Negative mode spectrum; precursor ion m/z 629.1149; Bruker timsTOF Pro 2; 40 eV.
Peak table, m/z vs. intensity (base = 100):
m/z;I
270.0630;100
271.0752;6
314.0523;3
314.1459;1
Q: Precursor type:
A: [2M-H]-
Q: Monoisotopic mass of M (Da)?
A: 315.0599
Q: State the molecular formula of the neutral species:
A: C13H17NO4S2
Q: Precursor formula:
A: C26H33N2O8S4-
Q: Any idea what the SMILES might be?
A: Cc1cc(S(=O)(=O)N2CC3CCCC3C2)sc1C(=O)O
Q: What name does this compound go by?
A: 3-methyl-5-{octahydrocyclopenta[c]pyrrole-2-sulfonyl}thiophene-2-carboxylic acid
